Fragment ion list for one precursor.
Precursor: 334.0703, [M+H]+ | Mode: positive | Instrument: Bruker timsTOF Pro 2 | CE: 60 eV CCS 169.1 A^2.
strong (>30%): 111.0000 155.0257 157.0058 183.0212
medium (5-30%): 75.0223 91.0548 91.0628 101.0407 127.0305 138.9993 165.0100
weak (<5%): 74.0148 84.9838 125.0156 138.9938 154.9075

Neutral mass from [M+H]+: 334.0703 - 1.0073 = 333.0630 Da.
88 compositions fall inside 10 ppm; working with C14H12ClN5O3 (+0.5 ppm; RDBE 11).
Reading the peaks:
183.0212 C9H8ClO2+, loss of C5H5N5O
165.0100 C9H6ClO+, loss of C5H7N5O2
157.0058 C7H6ClO2+, loss of C7H7N5O
155.0257 C8H8ClO+, loss of C6H5N5O2
138.9938 C7H4ClO+, loss of C7H9N5O2
127.0305 C7H8Cl+, loss of C7H5N5O3
111.0000 C6H4Cl+, loss of C8H9N5O3
91.0548 C7H7+, loss of C7H6ClN5O3; benzyl/tropylium
75.0223 C6H3+, loss of C8H10ClN5O3
Taken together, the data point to 3-[(7-chloro-2,3-dihydro-1,4-benzodioxin-6-yl)methyl]-7-methyl-3H,4H,7H-pyrazolo[3,4-d][1,2,3]triazin-4-one (C14H12ClN5O3; Cn1ncc2c(=O)n(Cc3cc4c(cc3Cl)OCCO4)nnc21).
